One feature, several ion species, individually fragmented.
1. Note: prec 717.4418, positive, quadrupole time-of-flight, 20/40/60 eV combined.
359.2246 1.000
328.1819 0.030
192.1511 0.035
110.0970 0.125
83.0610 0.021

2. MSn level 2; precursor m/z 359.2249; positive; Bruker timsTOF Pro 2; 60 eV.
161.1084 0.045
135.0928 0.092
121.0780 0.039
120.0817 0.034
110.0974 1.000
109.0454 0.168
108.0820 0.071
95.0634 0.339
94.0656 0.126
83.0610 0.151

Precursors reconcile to 358.2173 from 717.4418 as [2M+H]+, 358.2176 from 359.2249 as [M+H]+.
formula: C20H27FN4O
fragments: from the [2M+H]+ precursor, 359.2246 C20H28FN4O+, 328.1819 C19H23FN3O+, 110.0970 C7H12N+
smiles: CN(CC1CCCN(C)C1c1cncn1C)C(=O)Cc1cccc(F)c1
